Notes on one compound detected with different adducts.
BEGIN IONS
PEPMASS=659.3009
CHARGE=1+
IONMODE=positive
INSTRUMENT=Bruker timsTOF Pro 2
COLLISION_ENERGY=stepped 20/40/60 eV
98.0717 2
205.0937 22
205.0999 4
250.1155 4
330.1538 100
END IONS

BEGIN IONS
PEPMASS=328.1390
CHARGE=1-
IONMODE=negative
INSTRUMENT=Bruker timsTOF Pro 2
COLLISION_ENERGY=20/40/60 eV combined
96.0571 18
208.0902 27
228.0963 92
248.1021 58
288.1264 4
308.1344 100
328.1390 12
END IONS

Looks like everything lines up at 329.1468 from 659.3009 as [2M+H]+, 329.1463 from 328.1390 as [M-H]- neutral.
1. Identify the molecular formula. C14H18F3N5O
2. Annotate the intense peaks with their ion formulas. from the [M-H]- precursor, 308.1344 C14H16F2N5O-; 248.1021 C10H13F3N3O-; 228.0963 C10H12F2N3O-; 208.0902 C10H11FN3O-; 96.0571 C4H6N3-
3. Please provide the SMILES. Cc1nn(CC(F)(F)F)c(C)c1C(C)C(=O)NCc1ncc[nH]1
